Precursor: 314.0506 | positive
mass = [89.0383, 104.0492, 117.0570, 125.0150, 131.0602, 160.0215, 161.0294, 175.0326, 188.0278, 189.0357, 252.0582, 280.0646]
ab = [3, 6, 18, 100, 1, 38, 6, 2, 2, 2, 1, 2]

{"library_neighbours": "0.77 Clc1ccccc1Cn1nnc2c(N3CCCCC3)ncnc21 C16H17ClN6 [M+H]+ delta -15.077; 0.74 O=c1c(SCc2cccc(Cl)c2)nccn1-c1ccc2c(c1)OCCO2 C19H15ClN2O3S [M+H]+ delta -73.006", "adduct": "[M+H]+", "formula": "C16H12ClN3S", "fragments": "125.0150 C7H6Cl+, 89.0383 C7H5+", "groups": "thioether, benzene ring, pyridine, aryl chloride", "smiles": "Clc1ccc(CSc2ccc(-c3ccccn3)nn2)cc1", "instrument": "Orbitrap ID-X", "collision_energy": "60% (normalized)"}
